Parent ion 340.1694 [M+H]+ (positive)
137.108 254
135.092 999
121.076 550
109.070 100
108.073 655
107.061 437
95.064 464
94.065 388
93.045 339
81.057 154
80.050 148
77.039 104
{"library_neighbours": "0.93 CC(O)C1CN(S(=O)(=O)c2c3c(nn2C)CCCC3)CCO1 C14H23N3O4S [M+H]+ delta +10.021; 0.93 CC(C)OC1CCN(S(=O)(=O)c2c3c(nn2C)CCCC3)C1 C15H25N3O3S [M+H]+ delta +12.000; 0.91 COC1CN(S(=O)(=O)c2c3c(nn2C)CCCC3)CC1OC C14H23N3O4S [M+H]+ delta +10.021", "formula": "C16H25N3O3S", "fragments": "135.092 C8H11N2+, 121.076 C7H9N2+, 107.061 C6H7N2+, 94.065 C6H8N+, 93.045 C5H5N2+", "smiles": "Cn1nc2c(c1S(=O)(=O)N1CC3(C)COCC3(C)C1)CCCC2", "instrument": "Bruker timsTOF Pro 2", "collision_energy": "60 eV", "ccs": "175.1"}
